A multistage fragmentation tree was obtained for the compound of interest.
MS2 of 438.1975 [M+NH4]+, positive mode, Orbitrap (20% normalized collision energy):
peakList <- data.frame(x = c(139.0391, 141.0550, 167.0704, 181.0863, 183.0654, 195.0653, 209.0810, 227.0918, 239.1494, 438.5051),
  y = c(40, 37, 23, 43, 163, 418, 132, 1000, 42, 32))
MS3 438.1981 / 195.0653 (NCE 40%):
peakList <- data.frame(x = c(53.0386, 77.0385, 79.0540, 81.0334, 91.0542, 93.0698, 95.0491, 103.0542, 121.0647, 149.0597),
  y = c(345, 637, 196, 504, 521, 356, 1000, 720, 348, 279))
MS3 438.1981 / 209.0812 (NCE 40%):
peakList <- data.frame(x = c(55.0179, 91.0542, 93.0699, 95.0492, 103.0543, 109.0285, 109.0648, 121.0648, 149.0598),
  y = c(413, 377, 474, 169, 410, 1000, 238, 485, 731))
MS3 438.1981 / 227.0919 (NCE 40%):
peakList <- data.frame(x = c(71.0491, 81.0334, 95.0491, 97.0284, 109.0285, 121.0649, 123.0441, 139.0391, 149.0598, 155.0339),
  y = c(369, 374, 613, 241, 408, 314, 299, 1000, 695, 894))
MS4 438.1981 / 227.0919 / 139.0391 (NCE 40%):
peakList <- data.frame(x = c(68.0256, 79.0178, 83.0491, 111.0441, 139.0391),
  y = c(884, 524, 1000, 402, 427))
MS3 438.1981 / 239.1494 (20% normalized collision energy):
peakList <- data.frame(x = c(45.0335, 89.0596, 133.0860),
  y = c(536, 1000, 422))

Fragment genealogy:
C18H32NO11+, minus C8H21NO7 gives C10H11O4+
C18H32NO11+, minus C7H19NO7 gives C11H13O4+
C18H32NO11+, minus C7H17NO6 gives C11H15O5+, minus C4H8O2 gives C7H7O3+
1. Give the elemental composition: C18H28O11
2. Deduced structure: COC(=O)C1=COC(OC2OC(CO)C(O)C(O)C2O)C2C(C)OC(OC)CC12
3. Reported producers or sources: Cornus officinalis, Sarracenia purpurea, among others
